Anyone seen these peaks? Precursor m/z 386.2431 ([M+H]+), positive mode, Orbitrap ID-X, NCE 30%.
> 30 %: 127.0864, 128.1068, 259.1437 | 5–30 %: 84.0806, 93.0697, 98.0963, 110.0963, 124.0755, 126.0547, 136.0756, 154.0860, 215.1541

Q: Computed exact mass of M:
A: 385.2365
Q: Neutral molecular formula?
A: C22H31N3O3
Q: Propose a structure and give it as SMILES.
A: O=C(CCc1ccccc1)N1CCC(NC(=O)N2CCC3(CCO3)CC2)CC1
